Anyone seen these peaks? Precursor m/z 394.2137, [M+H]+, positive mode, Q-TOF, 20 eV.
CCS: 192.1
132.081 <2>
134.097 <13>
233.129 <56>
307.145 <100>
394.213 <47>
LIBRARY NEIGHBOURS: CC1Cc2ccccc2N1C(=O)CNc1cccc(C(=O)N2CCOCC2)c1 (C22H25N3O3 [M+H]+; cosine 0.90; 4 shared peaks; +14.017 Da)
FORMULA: C23H27N3O3
PRECURSOR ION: C23H28N3O3+
FRAGMENTS: 307.145 C19H19N2O2+, 233.129 C13H17N2O2+, 134.097 C9H12N+
NEUTRAL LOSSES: C4H9NO (morpholine) to 307.145
SMILES: Cc1ccc(C(=O)N2CCOCC2)cc1NCC(=O)N1CCCc2ccccc21
